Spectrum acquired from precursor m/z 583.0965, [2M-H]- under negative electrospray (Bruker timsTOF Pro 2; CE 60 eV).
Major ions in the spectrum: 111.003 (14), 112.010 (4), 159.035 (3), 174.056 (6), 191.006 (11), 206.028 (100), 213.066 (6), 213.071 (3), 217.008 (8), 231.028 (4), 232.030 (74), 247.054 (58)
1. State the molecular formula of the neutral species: C13H12N2O4S
2. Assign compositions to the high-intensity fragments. 112.010 C4H4N2S-; 111.003 C4H3N2S-
3. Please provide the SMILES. COc1cccc(C(=O)NCc2nc(C(=O)O)cs2)c1
4. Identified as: 2-{[(3-methoxyphenyl)formamido]methyl}-1,3-thiazole-4-carboxylic acid
